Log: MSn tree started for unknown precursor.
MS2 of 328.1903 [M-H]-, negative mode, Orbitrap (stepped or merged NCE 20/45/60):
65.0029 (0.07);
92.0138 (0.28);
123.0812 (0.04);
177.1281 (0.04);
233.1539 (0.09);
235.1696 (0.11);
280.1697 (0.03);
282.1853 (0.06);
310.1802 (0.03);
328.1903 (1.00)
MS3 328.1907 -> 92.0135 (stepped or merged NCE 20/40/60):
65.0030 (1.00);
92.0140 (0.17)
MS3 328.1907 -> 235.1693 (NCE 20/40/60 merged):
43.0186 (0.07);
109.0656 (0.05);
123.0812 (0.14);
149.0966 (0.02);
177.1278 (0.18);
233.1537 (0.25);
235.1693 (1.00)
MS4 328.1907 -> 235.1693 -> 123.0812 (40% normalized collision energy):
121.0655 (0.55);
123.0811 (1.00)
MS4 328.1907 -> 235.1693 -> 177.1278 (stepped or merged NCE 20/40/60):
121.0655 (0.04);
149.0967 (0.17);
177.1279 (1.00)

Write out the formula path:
C20H26NO3- -(C15H24O2)-> C5H2NO-
C20H26NO3- -(C5H3NO)-> C15H23O2- -(C7H12O)-> C8H11O-
C20H26NO3- -(C5H3NO)-> C15H23O2- -(C3H6O)-> C12H17O-
Question: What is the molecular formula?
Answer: C20H27NO3
Question: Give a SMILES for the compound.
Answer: CC12CCC3C(CCC45OC4C(O)=C(C#N)CC35C)C1CCC2O
Question: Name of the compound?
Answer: Trilostane
